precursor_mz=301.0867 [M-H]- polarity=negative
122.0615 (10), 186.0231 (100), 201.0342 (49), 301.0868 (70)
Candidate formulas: C12H18N2O5S (+1.1 ppm), C10H20FO7P (+3.0 ppm), C15H14F4O2 (+3.3 ppm), C14H16F2O5 (-8.6 ppm); 58 CHNOPSFCl formulas within 10 ppm. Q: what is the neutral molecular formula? C12H18N2O5S. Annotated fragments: 201.0342 C7H9N2O3S-; 186.0231 C7H8NO3S-; 122.0615 C7H8NO-. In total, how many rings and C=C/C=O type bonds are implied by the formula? 5. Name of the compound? (2S)-2-(6-ethoxypyridine-3-sulfonamido)-3-methylbutanoic acid. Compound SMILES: CCOc1ccc(S(=O)(=O)NC(C(=O)O)C(C)C)cn1. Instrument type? Bruker timsTOF Pro 2. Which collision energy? 20 eV. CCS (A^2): 169.7.
